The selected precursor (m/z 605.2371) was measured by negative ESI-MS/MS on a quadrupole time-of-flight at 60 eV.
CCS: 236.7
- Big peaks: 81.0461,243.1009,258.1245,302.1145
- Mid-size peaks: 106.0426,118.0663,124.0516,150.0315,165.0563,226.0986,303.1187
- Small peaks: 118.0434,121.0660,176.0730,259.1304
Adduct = [2M-H]-
Neutral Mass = 303.1219
Formula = C15H17N3O4
Precursor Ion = C30H33N6O8-
Smiles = COc1cc(C(=O)O)ccc1CCNC(=O)c1ccnn1C
